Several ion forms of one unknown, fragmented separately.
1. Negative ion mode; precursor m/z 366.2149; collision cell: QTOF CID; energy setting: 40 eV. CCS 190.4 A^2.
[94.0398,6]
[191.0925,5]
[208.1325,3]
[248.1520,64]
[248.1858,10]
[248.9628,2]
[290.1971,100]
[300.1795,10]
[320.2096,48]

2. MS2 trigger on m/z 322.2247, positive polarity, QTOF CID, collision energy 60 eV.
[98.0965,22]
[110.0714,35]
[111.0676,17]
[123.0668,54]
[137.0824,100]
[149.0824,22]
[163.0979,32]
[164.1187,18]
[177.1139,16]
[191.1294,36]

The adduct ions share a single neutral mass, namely 321.2167 from 366.2149 as [M+HCOO]-; 321.2174 from 322.2247 as [M+H]+.
Molecular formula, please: C16H27N5O2
What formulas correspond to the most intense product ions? from the [M+H]+ precursor, 191.1294 C10H15N4+, 163.0979 C8H11N4+, 137.0824 C6H9N4+, 123.0668 C5H7N4+, 110.0714 C5H8N3+
Annotation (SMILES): CCC(CO)Nc1cc(N2CCCC(CNC(C)=O)C2)ncn1
Best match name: N-[(1-{6-[(1-hydroxybutan-2-yl)amino]pyrimidin-4-yl}piperidin-3-yl)methyl]acetamide
